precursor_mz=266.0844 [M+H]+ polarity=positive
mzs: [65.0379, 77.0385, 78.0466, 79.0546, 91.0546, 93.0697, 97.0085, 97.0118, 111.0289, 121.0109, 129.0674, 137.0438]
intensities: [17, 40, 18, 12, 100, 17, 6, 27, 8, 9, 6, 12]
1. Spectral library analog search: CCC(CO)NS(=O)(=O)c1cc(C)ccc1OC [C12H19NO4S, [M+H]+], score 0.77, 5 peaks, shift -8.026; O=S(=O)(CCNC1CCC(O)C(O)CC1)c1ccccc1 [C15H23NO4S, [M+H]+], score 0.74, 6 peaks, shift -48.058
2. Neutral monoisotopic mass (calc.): 265.0773
3. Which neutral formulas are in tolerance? C13H15NO3S (-0.5 ppm), C11H9F2N5O (-1.5 ppm), C7H16N5O2PS (+3.4 ppm); 22 CHNOPSFCl formulas within 10 ppm
4. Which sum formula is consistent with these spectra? C13H15NO3S
5. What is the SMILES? Cc1ccccc1SCC(=O)NC1(C(=O)O)CC1
6. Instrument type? Bruker timsTOF Pro 2
7. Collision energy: 60 eV
8. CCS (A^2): 155.9
